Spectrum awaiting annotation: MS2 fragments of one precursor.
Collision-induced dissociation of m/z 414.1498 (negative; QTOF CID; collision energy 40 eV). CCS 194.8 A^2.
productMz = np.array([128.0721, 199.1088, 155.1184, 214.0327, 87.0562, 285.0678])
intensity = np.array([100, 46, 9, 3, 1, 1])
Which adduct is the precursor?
[M-H]-
For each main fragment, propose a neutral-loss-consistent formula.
199.1088 C9H15N2O3-, 155.1184 C8H15N2O-, 128.0721 C6H10NO2-
Label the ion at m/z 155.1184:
C8H15N2O-
Which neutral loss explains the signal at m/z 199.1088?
C12H9NOS
Anyone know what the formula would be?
C21H25N3O4S
Functional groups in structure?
carboxylic acid; amide; benzene ring; piperidine; thiazole
Any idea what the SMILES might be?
Cc1ccc(-c2nc(CC(=O)N(C)CC(=O)N3CCC(C(=O)O)CC3)cs2)cc1
